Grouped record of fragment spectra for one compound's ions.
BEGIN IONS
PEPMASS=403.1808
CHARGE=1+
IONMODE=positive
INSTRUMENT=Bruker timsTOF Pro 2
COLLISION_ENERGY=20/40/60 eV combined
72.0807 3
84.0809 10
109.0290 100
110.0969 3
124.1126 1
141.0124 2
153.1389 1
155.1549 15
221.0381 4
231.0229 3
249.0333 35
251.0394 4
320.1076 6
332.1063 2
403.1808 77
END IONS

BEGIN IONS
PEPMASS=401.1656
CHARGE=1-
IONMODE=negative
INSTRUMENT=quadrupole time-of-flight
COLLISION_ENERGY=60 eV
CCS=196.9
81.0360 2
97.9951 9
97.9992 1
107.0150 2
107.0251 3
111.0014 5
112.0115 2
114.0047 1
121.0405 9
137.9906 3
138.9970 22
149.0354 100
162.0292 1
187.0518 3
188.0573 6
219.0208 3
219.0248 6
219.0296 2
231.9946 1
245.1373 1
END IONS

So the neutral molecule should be 402.1735 from 403.1808 as [M+H]+; 402.1729 from 401.1656 as [M-H]-.
Anyone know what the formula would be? C20H26N4O3S
Write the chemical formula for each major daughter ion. from the [M+H]+ precursor, 320.1076 C15H18N3O3S+, 221.0381 C10H9N2O2S+, 155.1549 C9H19N2+, 109.0290 C6H5O2+, 84.0809 C5H10N+
Structure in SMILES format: Cc1occc1C(=O)Nc1nc(CC(=O)N2CCC(N3CCCC3)CC2)cs1
